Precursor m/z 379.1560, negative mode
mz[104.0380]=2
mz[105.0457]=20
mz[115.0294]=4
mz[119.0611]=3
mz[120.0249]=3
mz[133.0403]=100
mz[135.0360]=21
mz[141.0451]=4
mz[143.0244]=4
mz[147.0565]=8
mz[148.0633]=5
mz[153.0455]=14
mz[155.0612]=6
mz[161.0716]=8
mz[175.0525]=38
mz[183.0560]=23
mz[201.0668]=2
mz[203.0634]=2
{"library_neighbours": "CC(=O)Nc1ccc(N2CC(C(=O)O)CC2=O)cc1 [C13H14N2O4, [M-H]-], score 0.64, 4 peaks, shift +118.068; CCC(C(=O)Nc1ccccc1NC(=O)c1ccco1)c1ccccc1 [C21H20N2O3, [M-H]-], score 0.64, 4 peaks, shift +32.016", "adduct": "[M-H]-", "formula": "C21H21FN4O2", "fragments": "183.0560 C11H7N2O-, 175.0525 C9H7N2O2-, 135.0360 C7H4FN2-", "groups": "amide, aniline nitrogen, nitrile, benzene ring, pyrrolidine, aryl fluoride", "smiles": "N1(c2ccc(C#N)cc2F)CCC(C(=O)N(C)c2ccc(NC(C)=O)cc2)C1", "instrument": "Bruker timsTOF Pro 2", "collision_energy": "60 eV", "ccs": "197.5"}
